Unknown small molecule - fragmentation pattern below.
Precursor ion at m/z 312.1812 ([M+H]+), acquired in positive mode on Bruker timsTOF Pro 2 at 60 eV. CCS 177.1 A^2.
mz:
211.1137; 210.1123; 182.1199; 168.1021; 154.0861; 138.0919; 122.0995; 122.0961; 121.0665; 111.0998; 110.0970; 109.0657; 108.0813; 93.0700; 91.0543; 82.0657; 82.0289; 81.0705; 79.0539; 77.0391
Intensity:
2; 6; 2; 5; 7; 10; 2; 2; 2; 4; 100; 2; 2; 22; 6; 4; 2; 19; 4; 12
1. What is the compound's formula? C16H25NO5
2. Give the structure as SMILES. O=C(CCOC1CCOCC1)N1CC2CCCC2(C(=O)O)C1
